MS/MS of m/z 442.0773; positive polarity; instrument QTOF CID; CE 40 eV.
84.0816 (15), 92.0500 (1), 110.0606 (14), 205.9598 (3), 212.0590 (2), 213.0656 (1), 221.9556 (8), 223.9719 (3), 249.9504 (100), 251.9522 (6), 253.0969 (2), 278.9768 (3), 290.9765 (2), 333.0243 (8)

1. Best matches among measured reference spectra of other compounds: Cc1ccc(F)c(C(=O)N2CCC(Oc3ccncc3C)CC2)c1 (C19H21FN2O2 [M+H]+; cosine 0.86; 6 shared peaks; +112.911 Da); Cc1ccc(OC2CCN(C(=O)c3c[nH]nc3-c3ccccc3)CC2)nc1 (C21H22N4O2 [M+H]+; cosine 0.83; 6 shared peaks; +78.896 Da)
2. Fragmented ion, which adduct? [M+H]+
3. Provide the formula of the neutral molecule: C21H20BrN3O3
4. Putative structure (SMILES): Cc1ccc(OC2CCN(C(=O)c3c(O)cnc4c(Br)cccc34)CC2)nc1
